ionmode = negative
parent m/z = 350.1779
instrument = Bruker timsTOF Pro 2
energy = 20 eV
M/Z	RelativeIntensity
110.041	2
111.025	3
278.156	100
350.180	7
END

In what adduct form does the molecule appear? [M-H]-. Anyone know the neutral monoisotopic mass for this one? 351.1846. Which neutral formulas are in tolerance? C12H26FN7O2S (-0.3 ppm), C19H26FNO4 (+1.7 ppm), C12H29N7OS2 (-6.6 ppm), C10H25F4N7S (+6.7 ppm), C17H34ClNS2 (+8.7 ppm); 34 CHNOPSFCl formulas within 10 ppm. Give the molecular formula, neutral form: C19H26FNO4. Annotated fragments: 278.156 C16H21FNO2-. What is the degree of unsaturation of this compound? 7. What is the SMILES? CC(Oc1cccc(F)c1)C(=O)NCC1CCC2(CCOCC2)C1O.
